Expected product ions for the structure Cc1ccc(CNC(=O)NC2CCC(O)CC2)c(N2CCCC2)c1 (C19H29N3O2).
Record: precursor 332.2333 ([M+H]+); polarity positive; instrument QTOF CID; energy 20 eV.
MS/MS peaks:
162.1281=735
174.1282=999
217.1341=396
332.2342=537
Ion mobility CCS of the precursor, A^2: 188.9
